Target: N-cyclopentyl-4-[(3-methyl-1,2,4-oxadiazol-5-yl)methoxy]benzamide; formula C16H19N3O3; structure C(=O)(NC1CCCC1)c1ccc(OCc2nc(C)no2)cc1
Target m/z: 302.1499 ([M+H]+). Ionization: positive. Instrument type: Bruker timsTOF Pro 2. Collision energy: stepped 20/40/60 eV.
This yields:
strong (>30%): 217.0614 [C11H9N2O3+] 234.0879 [C11H12N3O3+] 302.1508 [C16H20N3O3+]
medium (5-30%): 69.0452 [C3H5N2+] 77.0390 [C6H5+] 79.0546 [C6H7+] 98.0479 [C4H6N2O+] 103.0182 [C7H3O+] 107.0496 [C7H7O+] 120.0448 [C7H6NO+] 121.0288 [C7H5O2+] 133.0293 [C8H5O2+] 150.0553 [C8H8NO2+] 191.0818 [C10H11N2O2+]
weak (<5%): 75.0234 [C6H3+] 94.0417 97.0401 [C4H5N2O+] 122.0603 [C7H8NO+] 137.0474 [C7H7NO2+] 148.0398 [C8H6NO2+]
